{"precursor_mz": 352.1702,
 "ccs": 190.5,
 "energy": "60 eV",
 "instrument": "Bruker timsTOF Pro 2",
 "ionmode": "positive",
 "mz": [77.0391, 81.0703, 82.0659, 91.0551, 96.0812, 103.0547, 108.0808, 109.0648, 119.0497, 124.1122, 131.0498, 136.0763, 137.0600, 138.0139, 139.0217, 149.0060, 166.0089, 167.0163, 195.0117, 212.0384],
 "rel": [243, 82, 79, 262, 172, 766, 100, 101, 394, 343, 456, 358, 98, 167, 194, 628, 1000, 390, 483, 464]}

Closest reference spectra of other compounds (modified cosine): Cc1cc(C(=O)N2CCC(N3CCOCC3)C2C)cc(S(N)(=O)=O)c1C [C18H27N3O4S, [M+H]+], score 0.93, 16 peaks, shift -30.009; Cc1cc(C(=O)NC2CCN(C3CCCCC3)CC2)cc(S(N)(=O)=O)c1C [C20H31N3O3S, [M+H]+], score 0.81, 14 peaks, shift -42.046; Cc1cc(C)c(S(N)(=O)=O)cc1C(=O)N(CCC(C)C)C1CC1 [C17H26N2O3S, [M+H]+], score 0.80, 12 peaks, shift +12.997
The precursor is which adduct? [M+H]+
Formula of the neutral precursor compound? C17H25N3O3S
Peak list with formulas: 212.0384 C9H10NO3S+, 195.0117 C9H7O3S+, 167.0163 C8H7O2S+, 149.0060 C8H5OS+, 136.0763 C8H10NO+, 131.0498 C9H7O+, 124.1122 C8H14N+, 103.0547 C8H7+
Detected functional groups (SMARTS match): amide, tertiary amine, sulfonamide, benzene ring, piperidine
Molecular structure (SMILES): c1(C)c(C)cc(C(=O)NC2CCN(C3CC3)CC2)cc1S(N)(=O)=O
Molecule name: N-(1-cyclopropylpiperidin-4-yl)-3,4-dimethyl-5-sulfamoylbenzamide
